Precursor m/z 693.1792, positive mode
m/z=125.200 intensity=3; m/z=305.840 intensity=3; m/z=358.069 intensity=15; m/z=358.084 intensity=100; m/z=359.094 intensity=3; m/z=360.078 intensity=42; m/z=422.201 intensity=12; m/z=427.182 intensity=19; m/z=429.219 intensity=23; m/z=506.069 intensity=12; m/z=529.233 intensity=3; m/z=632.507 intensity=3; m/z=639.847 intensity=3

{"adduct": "[2M+Na]+", "formula": "C15H17N3O4S", "instrument": "Bruker timsTOF Pro 2", "collision_energy": "40 eV", "ccs": "256.7"}
